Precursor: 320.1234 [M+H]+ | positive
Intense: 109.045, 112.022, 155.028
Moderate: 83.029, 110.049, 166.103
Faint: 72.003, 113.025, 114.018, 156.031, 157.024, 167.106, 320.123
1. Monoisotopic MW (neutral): 319.1155
2. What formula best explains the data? C16H18FN3OS
3. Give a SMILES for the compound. Cc1csc(CNC(=O)N(Cc2ccc(F)cc2)C2CC2)n1
4. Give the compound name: 1-cyclopropyl-1-[(4-fluorophenyl)methyl]-3-[(4-methyl-1,3-thiazol-2-yl)methyl]urea
5. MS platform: Bruker timsTOF Pro 2
6. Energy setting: 20/40/60 eV combined
7. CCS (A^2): 173.4
